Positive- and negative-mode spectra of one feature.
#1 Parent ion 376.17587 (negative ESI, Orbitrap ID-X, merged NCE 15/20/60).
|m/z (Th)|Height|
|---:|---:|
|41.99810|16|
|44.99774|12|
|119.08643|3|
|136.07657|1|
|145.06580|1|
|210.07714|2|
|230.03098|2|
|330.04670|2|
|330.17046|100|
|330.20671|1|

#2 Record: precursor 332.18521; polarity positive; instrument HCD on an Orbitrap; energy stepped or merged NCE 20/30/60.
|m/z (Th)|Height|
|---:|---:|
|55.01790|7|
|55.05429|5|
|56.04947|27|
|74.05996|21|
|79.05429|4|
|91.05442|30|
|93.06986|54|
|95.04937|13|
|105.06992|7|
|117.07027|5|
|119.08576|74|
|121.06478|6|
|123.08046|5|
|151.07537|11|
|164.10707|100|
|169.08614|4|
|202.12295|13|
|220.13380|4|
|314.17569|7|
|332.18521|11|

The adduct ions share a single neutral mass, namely 331.1777 from 376.17587 as [M+HCOO]-, 331.1779 from 332.18521 as [M+H]+.
- Proposed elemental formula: C19H25NO4
- Assign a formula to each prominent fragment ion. from the [M+H]+ precursor, 164.10707 C10H14NO+, 119.08576 C9H11+, 93.06986 C7H9+, 91.05442 C7H7+, 56.04947 C3H6N+
- Any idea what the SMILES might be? CCc1ccccc1CC(=O)NC1CCOC2(C1)CC(C(=O)O)C2
